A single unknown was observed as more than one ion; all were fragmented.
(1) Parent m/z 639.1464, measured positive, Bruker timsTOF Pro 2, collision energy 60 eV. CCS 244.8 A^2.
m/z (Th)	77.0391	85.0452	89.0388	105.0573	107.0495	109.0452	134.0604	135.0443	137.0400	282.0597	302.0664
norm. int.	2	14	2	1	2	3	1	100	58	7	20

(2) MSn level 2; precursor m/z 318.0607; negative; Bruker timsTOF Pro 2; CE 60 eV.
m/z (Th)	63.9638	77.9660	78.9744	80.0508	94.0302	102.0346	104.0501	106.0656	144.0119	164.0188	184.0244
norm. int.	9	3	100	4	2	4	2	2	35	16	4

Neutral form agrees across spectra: 319.0696 from 639.1464 as [2M+H]+, 319.0680 from 318.0607 as [M-H]-.
1. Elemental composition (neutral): C13H15F2NO4S
2. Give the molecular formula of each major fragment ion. from the [2M+H]+ precursor, 135.0443 C8H7O2+; 85.0452 C5H6F+
3. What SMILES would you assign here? c1(CNS(=O)(=O)CC2CC(F)(F)C2)cccc(C(=O)O)c1
